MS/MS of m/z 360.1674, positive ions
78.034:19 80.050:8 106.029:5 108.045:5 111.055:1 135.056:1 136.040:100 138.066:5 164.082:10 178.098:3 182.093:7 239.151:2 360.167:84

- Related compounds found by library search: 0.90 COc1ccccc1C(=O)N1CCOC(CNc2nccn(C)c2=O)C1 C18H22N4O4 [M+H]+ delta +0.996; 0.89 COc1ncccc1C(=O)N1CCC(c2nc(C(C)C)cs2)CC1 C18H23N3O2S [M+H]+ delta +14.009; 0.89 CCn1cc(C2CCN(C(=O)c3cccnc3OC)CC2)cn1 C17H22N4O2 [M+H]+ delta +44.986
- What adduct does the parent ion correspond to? [M+H]+
- Composition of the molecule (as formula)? C17H21N5O4
- Major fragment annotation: 182.093 C8H12N3O2+; 164.082 C8H10N3O+; 136.040 C7H6NO2+; 80.050 C5H6N+; 78.034 C5H4N+
- Putative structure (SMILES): COc1ncccc1C(=O)N1CCOC(CNc2nccn(C)c2=O)C1
- MS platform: Bruker timsTOF Pro 2
- CE: 20/40/60 eV combined
- Collision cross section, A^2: 182.6
